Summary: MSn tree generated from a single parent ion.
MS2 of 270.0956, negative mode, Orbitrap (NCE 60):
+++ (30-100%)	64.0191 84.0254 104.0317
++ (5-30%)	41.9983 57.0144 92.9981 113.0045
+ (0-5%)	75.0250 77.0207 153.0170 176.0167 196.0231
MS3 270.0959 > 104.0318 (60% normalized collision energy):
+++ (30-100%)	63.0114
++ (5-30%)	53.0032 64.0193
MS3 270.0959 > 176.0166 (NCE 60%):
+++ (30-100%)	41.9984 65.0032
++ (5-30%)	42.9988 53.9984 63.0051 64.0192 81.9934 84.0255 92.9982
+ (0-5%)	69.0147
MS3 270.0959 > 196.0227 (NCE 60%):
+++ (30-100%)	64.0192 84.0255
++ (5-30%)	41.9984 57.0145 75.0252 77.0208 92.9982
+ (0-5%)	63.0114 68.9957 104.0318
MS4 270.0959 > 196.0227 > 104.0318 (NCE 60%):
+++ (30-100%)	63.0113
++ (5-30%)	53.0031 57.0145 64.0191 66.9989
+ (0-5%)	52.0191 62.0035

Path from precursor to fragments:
C10H15F3NO4- -(C6H11FO4)-> C4H4F2N-
C10H15F3NO4- -(C4H11FO)-> C6H4F2NO3-
C10H15F3NO4- -(C4H10O)-> C6H5F3NO3- -(C2HFO3)-> C4H4F2N-
- In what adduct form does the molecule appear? [M-H]-
- Molecular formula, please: C10H16F3NO4
- Compound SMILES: CC(C)(C)OC(=O)NC(CCC(F)(F)F)C(=O)O
